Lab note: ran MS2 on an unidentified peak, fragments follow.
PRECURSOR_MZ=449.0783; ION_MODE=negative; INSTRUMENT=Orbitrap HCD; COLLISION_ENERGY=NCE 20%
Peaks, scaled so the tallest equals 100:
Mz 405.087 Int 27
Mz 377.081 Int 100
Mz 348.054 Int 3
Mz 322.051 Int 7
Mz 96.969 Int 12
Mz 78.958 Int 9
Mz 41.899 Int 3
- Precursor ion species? [M-H]-
- Neutral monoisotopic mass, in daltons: 450.0853
- formula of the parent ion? C17H15FN6O6P-
- Detected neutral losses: CO2 (carbon dioxide) to 405.087
- Formula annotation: C17H16FN6O6P
- Assigned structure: Cn1nnc(-c2ccc(-c3ccc(N4CC(COP(=O)(O)O)OC4=O)cc3F)cn2)n1
- Name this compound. Tedizolid phosphate
